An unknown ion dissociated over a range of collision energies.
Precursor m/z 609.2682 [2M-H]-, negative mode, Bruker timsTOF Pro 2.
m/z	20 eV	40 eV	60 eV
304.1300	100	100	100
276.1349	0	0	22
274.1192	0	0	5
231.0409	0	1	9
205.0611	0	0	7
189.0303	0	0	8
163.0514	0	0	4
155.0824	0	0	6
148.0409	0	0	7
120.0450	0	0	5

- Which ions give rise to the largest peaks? 304.1300 C15H18N3O4-, 276.1349 C14H18N3O3-
- Which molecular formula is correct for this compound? C15H19N3O4
- Identify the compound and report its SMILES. CC(C)(C)NC(=O)CNC(=O)c1ccc2c(c1)NC(=O)CO2
